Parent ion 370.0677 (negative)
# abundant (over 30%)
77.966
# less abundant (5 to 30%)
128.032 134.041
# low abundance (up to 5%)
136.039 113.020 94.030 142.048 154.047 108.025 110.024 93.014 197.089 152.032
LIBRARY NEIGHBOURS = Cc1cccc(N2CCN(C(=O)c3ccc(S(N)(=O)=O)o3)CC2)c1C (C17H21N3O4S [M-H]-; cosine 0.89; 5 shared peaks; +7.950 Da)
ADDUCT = [M-H]-
FORMULA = C15H15F2N3O4S
FRAGMENTS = 136.039 C7H6NO2-; 134.041 C8H5FN-; 128.032 C6H4F2N-; 113.020 C6H3F2-; 77.966 NO2S-
SMILES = NS(=O)(=O)c1ccc(C(=O)N2CCN(c3cc(F)ccc3F)CC2)o1
INSTRUMENT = Bruker timsTOF Pro 2
COLLISION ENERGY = 60 eV
CCS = 187.3
